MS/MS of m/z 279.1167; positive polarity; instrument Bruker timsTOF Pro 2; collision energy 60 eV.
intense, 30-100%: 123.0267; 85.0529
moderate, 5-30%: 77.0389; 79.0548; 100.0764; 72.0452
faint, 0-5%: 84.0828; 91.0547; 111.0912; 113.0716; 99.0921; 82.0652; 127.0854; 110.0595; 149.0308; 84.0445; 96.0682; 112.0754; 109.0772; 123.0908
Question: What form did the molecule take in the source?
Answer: [M+H]+
Question: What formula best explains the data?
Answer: C14H18N2O2S
Question: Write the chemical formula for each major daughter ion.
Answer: 123.0267 C7H7S+, 113.0716 C5H9N2O+, 111.0912 C6H11N2+, 100.0764 C5H10NO+, 85.0529 C4H7NO+, 79.0548 C6H7+, 77.0389 C6H5+, 72.0452 C3H6NO+
Question: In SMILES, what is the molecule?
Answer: CCC1C(=O)NCCN1C(=O)CSc1ccccc1
